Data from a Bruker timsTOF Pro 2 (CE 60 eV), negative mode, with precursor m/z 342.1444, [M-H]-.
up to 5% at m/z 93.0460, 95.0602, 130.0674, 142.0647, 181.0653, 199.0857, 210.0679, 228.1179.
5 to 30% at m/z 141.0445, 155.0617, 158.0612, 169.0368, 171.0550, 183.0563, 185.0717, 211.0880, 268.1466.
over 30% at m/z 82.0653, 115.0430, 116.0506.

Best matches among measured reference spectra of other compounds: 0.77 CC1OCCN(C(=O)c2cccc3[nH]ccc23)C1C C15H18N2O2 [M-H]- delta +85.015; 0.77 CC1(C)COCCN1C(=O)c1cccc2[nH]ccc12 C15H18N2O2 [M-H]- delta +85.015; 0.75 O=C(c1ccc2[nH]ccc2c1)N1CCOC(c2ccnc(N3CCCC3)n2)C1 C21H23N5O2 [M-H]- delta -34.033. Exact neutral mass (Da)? 343.1532. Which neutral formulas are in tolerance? C13H21F4N3O3 (-0.7 ppm), C12H26ClN3O6 (+1.9 ppm), C18H21N3O4 (-4.5 ppm), C9H17F4N9O (+7.2 ppm); 52 CHNOPSFCl formulas within 10 ppm. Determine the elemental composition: C18H21N3O4. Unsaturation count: 10. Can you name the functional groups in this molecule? carboxylic acid, amide, tertiary amine, nitrile, benzene ring, piperazine. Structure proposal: N#CCc1cccc(C(=O)N2CCN(C3(C(=O)O)CCOC3)CC2)c1.
